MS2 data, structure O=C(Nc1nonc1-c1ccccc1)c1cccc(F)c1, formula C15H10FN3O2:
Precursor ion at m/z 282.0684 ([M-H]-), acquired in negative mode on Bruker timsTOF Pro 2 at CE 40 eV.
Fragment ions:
75.0239:21 C6H3-, 95.0291:85 C6H4F-, 120.0245:87 C7H3FN-, 163.0312:1000
CCS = 160.6
